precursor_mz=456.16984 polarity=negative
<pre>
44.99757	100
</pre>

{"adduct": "[M+HCOO]-", "neutral_mass": "411.1714", "formula": "C23H26ClN3O2", "rdbe": "12", "groups": "lactam; benzene ring; imidazole; aryl chloride", "smiles": "CC(C)(C)N1CC(c2nc3ccccc3n2CCOc2ccccc2Cl)CC1=O", "instrument": "Orbitrap ID-X", "collision_energy": "NCE 15"}
